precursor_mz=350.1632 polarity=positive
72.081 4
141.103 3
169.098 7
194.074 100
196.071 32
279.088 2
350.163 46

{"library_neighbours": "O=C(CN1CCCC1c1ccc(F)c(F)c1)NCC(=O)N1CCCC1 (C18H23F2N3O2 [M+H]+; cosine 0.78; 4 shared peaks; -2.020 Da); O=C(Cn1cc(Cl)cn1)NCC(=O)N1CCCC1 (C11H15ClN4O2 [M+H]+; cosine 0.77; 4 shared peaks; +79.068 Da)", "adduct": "[M+H]+", "candidate_formulas": "C11H23F4N5OS (-0.1 ppm), C18H24ClN3O2 (+0.6 ppm), C17H24N3O3P (+1.1 ppm), C16H23N5O2S (-3.8 ppm), C24H19N3 (-5.7 ppm); 53 CHNOPSFCl formulas within 10 ppm", "formula": "C18H24ClN3O2", "precursor_ion": "C18H25ClN3O2+", "fragments": "194.074 C11H13ClN+; 169.098 C8H13N2O2+; 141.103 C7H13N2O+; 72.081 C4H10N+", "smiles": "Cc1c(Cl)ccc2c1N(CC(=O)NCC(=O)N1CCCC1)CCC2", "instrument": "Bruker timsTOF Pro 2", "collision_energy": "20 eV", "ccs": "188.2"}
